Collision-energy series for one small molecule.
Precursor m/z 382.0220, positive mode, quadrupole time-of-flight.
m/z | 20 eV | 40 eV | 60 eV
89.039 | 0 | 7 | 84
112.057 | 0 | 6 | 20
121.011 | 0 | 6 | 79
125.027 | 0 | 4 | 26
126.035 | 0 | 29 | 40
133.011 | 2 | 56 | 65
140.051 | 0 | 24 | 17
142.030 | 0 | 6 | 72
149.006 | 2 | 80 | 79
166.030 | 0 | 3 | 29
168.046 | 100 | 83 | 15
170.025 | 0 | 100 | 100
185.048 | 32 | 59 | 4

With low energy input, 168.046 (C8H7FNO2+) is the prominent product ion; with high energy input, 170.025 (C7H5FNO3+) is.
ADDUCT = [M+H]+
FORMULA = C16H12FNO5S2
SMILES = OC(=O)c1cc(OC)c(NS(=O)(=O)c2csc3ccccc23)cc1F
NAME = 4-(1-benzothiophene-3-sulfonamido)-2-fluoro-5-methoxybenzoic acid
